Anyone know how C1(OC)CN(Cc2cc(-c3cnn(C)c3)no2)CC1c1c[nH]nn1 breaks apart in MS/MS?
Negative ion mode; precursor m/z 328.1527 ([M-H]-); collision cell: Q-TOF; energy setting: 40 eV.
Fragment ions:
• 94.0408 (98) <C4H4N3->
• 107.0487 (101)
• 108.0565 (212) <C5H6N3->
• 120.0564 (186) <C6H6N3->
• 133.0514 (66) <C6H5N4->
• 135.0677 (413) <C6H7N4->
• 145.0517 (76) <C7H5N4->
• 149.0471 (58) <C6H5N4O->
• 149.0832 (145) <C7H9N4->
• 165.0783 (60) <C7H9N4O->
• 167.0940 (1000) <C7H11N4O->
• 179.0941 (100) <C8H11N4O->
CCS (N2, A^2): 176.6
